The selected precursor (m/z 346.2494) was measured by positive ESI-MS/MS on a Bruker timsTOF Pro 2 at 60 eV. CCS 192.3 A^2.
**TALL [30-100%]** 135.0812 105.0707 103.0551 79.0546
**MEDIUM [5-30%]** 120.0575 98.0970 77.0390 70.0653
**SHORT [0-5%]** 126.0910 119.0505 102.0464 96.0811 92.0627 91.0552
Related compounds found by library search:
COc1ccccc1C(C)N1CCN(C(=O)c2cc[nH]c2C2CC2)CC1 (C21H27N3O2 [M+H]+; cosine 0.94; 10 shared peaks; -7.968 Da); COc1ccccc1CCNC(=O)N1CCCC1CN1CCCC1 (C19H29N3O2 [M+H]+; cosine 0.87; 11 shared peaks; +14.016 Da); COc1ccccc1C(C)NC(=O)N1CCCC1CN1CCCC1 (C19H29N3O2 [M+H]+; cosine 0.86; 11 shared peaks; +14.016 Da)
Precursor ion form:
[M+H]+
Top-ranked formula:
C20H31N3O2
Annotate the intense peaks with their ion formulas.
135.0812 C9H11O+; 105.0707 C8H9+; 103.0551 C8H7+; 79.0546 C6H7+; 77.0390 C6H5+
Diagnostic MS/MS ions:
91.0552 = benzyl/tropylium, 77.0390 = phenyl
Rings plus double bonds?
7
Propose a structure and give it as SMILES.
COc1ccccc1C(C)N1CCN(C(=O)C2CCCN(C)C2)CC1
